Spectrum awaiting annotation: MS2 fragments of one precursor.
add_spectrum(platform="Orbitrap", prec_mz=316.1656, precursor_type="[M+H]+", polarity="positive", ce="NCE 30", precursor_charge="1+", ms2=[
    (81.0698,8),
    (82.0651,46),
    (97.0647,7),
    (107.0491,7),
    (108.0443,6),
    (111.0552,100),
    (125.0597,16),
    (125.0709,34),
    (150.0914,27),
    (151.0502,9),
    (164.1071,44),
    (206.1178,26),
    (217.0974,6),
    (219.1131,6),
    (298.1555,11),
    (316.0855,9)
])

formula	C17H21N3O3
groups	amide; methoxy; pyridine
smiles	COc1ncccc1NC(=O)CC1(n2cccc2)CCOCC1
name	EiM08-38832
